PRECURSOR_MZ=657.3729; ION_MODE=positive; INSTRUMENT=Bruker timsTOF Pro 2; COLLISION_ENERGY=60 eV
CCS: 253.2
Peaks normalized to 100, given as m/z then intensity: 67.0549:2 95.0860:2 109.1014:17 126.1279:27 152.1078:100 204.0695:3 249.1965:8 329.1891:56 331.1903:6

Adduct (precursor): [2M+H]+
Interpret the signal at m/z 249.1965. C15H25N2O+
Provide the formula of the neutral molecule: C16H28N2O3S
RDBE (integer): 4
What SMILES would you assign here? CS(=O)(=O)C1CCCC(NC(=O)N2CC3CCCCC3C2)C1
Chemical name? N-(3-methanesulfonylcyclohexyl)-octahydro-1H-isoindole-2-carboxamide
